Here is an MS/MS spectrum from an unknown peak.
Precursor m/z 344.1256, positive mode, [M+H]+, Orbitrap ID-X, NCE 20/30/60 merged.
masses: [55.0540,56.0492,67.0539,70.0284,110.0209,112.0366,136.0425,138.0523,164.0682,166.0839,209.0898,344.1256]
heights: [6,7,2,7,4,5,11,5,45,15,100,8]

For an [M+H]+ ion, the uncharged species has mass 344.1256 - 1.0073 = 343.1183 Da.
Of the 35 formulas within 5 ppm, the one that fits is C12H20F3N3O3S (+1.7 ppm, RDBE 3).
The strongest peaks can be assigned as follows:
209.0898 C8H12F3N2O+, loss of C4H9NO2S
166.0839 C7H11F3N+, loss of C5H10N2O3S
164.0682 C7H9F3N+, loss of C5H12N2O3S
138.0523 C5H7F3N+, loss of C7H14N2O3S
136.0425 C4H10NO2S+, loss of C8H11F3N2O
112.0366 C3H5F3N+, loss of C9H16N2O3S
70.0284 C3H4NO+, loss of C9H17F3N2O2S
56.0492 C3H6N+, loss of C9H15F3N2O3S
55.0540 C4H7+, loss of C8H14F3N3O3S
Substructures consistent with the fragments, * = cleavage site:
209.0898 *C(=O)NCC1CCN(CC(F)(F)F)C1
166.0839 *CC1CCN(CC(F)(F)F)C1
164.0682 *CC1CCN(CC(F)(F)F)C1
138.0523 *CCN(C*)CC(F)(F)F
Hence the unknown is S1(=O)(=O)CCN(C(=O)NCC2CCN(CC(F)(F)F)C2)CC1, corresponding to C12H20F3N3O3S.
The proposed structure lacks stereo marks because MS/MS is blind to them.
